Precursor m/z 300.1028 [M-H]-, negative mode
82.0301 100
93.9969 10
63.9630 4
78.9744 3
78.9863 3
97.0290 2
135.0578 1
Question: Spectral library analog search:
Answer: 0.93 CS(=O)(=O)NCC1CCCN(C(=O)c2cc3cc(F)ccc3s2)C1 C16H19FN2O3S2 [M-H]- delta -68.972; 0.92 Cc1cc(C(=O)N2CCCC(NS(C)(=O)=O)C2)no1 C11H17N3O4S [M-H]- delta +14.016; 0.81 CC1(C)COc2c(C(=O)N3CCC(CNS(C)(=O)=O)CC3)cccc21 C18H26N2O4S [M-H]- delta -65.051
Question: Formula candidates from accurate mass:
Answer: C12H19N3O4S (+1.5 ppm), C13H20NO5P (+7.2 ppm), C11H22F2NO2PS (+7.9 ppm); 43 CHNOPSFCl formulas within 10 ppm
Question: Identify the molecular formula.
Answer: C12H19N3O4S
Question: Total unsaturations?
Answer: 5
Question: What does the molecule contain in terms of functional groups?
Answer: amide; sulfonamide; piperidine
Question: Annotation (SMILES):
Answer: O=S(C)(=O)NCC1CCCCN1C(=O)c1cc(C)on1
Question: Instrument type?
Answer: Bruker timsTOF Pro 2
Question: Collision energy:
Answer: 40 eV
Question: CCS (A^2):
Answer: 168.6
